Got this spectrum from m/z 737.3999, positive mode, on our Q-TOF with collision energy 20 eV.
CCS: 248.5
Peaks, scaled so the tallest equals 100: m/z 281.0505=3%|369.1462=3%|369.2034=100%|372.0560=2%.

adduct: [2M+H]+
formula: C19H24N6O2
fragments: 369.2034 C19H25N6O2+
